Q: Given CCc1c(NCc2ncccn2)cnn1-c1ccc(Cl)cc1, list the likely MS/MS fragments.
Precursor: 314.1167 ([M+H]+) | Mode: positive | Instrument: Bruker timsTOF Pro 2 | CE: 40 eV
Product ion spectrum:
MZ: [138.011, 159.093, 166.043, 179.038, 193.053, 206.049, 220.064, 221.072]
ab: [26, 100, 81, 19, 13, 22, 14, 40]
CCS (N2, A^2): 177.9
